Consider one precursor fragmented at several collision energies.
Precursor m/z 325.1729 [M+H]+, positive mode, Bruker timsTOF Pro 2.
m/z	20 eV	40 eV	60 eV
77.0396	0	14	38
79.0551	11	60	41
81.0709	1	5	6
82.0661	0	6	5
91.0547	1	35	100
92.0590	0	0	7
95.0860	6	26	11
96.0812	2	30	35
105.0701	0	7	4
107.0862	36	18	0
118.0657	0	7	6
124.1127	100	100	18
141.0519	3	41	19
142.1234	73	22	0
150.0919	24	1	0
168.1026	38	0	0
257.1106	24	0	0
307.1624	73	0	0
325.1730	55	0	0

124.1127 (C8H14N+) is most intense at low collision energy but is overtaken by 91.0547 (C7H7+) at high collision energy.
Give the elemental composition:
C17H22F2N2O2
SMILES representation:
O=C(NC(c1ccccc1)C(F)F)N1CCC(O)CC12CCC2
